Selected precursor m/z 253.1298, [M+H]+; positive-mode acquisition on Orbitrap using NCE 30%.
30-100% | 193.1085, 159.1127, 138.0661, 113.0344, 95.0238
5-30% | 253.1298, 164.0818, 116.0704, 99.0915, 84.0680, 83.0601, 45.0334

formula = C11H16N4O3
smiles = COCC(=O)N1CCN(C(=O)c2ccn[nH]2)CC1
